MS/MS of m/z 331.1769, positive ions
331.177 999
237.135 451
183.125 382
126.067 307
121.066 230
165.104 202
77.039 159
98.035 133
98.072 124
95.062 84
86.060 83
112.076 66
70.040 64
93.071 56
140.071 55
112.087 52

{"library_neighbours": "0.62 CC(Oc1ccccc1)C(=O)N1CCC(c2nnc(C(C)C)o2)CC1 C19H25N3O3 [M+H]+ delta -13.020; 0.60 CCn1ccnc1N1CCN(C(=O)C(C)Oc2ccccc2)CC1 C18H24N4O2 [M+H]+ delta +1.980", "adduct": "[M+H]+", "neutral_mass": "330.1692", "candidate_formulas": "C17H22N4O3 (+1.3 ppm), C14H23FN4O4 (-2.2 ppm), C12H20F2N8O (-9.7 ppm); 39 CHNOPSFCl formulas within 10 ppm", "formula": "C17H22N4O3", "precursor_ion": "C17H23N4O3+", "groups": "amide, benzene ring, morpholine", "smiles": "CCn1cnnc1C1CN(C(=O)C(C)Oc2ccccc2)CCO1", "instrument": "Bruker timsTOF Pro 2", "collision_energy": "stepped 20/40/60 eV", "ccs": "166.9"}
